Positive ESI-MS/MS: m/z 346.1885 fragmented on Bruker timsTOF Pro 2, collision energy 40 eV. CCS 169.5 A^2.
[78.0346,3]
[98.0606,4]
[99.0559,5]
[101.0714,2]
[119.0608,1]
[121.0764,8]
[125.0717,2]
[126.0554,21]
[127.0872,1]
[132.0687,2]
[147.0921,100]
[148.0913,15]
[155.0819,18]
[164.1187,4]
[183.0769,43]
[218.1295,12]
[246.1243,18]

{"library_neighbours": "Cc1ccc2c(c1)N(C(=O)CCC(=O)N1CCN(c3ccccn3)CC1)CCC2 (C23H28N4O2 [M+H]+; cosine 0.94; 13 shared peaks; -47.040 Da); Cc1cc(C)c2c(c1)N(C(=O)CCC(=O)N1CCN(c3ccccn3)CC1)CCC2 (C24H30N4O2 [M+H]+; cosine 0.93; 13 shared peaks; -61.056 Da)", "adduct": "[M+H]+", "candidate_formulas": "C17H23N5O3 (+3.3 ppm), C12H29FN3O5P (-4.8 ppm), C13H27F3N3O2P (+5.6 ppm), C12H24ClN9O (+5.8 ppm); 37 CHNOPSFCl formulas within 10 ppm", "formula": "C17H23N5O3", "fragments": "246.1243 C13H16N3O2+, 183.0769 C8H11N2O3+, 155.0819 C7H11N2O2+, 147.0921 C9H11N2+, 126.0554 C6H8NO2+", "smiles": "O=C1CN(C(=O)CCC(=O)N2CCN(c3ccccn3)CC2)CCN1"}
